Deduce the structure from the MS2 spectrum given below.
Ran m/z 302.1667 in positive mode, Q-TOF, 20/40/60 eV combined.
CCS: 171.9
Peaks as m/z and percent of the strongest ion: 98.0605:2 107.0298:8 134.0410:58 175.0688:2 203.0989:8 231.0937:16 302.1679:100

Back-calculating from [M+H]+, 302.1667 - 1.0073 yields a neutral mass of 301.1594 Da.
Even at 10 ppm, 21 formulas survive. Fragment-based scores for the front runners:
C17H20FN3O +1.3 ppm, 98%
C7H18F3N9O +2.6 ppm, 89%
C10H17F2N9 +6.4 ppm, 78%
Best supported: C17H20FN3O, mass error +1.3 ppm, RDBE 9.
Given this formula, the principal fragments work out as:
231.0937 C13H12FN2O+, loss of pyrrolidine (C4H9N)
203.0989 C12H12FN2+, loss of C5H9NO
134.0410 C8H5FN+, loss of C9H16N2O
107.0298 C7H4F+, loss of C10H17N3O
Give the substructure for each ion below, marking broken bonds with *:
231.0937 *C(=O)C1CCN(Cc2ccc(F)cc2C#N)C1
203.0989 *C1CCN(Cc2ccc(F)cc2C#N)C1
134.0410 *Cc1ccc(F)cc1C#N
107.0298 *Cc1ccc(F)cc1*
Our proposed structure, N#Cc1cc(F)ccc1CN1CCC(C(=O)N2CCCC2)C1, matches the formula C17H20FN3O.
